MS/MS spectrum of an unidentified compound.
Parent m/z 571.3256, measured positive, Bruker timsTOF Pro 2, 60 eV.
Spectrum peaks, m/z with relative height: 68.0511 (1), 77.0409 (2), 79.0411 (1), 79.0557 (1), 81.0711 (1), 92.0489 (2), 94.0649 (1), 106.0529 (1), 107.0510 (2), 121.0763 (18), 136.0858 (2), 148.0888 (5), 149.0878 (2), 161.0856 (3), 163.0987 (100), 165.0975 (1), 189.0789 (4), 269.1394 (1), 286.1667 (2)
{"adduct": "[2M+H]+", "formula": "C15H19N5O", "groups": "primary amine; pyridine", "smiles": "CN(C)c1ccc(-c2noc(C3CC(N)C4CC34)n2)nc1"}
